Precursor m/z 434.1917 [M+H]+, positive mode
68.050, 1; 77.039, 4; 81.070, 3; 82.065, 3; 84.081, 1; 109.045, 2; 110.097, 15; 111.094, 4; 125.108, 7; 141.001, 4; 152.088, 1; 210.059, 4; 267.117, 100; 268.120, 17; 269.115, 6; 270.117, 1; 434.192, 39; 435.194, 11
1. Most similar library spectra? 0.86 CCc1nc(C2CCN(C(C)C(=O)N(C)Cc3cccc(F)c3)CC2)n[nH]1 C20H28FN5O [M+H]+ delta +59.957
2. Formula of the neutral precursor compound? C22H28FN3O3S
3. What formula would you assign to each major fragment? 125.108 C7H13N2+; 110.097 C7H12N+; 77.039 C6H5+
4. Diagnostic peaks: 77.039 = phenyl
5. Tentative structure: CC(C(=O)N(C)Cc1cccc(F)c1)N1CCC(NS(=O)(=O)c2ccccc2)CC1
6. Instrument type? Bruker timsTOF Pro 2
7. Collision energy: 20/40/60 eV combined
8. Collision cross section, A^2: 207.2
